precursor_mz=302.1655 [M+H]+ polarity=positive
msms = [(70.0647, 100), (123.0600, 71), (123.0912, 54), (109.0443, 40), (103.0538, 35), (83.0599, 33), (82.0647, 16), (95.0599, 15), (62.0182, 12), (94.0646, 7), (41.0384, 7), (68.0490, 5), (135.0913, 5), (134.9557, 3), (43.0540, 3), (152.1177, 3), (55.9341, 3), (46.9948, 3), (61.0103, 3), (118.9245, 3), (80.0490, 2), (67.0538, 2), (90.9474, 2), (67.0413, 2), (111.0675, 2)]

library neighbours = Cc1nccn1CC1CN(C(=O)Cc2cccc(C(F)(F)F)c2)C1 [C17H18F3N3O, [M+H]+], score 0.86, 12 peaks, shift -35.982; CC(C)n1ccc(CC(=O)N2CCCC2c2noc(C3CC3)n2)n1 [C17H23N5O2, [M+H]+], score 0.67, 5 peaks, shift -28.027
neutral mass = 301.1590
candidate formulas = C9H24FN5O3S (-0.5 ppm), C10H17F2N9 (+2.4 ppm), C17H20FN3O (-2.7 ppm), C11H25ClFN3O3 (+4.6 ppm), C19H24ClN (-5.0 ppm); 10 CHNOPSFCl formulas within 5 ppm
formula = C17H20FN3O
diagnostic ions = 109.0443 = fluorobenzyl
smiles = n1ccn(CC2CN(C(=O)CCc3ccccc3F)C2)c1C
name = 3-(2-fluorophenyl)-1-{3-[(2-methyl-1H-imidazol-1-yl)methyl]azetidin-1-yl}propan-1-one
instrument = Orbitrap ID-X
collision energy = NCE 60%
